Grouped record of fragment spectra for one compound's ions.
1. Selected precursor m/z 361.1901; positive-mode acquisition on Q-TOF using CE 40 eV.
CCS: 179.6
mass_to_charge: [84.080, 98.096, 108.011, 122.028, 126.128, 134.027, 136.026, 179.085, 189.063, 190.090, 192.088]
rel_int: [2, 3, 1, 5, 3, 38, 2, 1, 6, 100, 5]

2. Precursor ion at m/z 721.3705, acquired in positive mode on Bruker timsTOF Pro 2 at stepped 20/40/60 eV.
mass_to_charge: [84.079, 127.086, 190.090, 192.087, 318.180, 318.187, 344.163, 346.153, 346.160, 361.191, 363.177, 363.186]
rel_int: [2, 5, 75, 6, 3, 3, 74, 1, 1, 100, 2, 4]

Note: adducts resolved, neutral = 360.1828 from 361.1901 as [M+H]+; 360.1816 from 721.3705 as [2M+H]+.
Question: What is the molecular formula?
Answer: C15H28N4O4S
Question: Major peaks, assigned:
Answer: from the [2M+H]+ precursor, 361.191 C15H29N4O4S+, 344.163 C15H26N3O4S+, 190.090 C8H16NO2S+, 127.086 C6H11N2O+
Question: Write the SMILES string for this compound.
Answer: N(C(N)=O)C1CCN(C(=O)C(CCCC)N2CCCS2(=O)=O)CC1
